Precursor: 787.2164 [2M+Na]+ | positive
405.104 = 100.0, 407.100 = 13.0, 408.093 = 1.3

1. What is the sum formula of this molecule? C16H22N4O3S2
2. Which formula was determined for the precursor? C32H44N8NaO6S4+
3. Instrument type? Bruker timsTOF Pro 2
4. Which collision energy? 20 eV
5. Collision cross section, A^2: 285.1
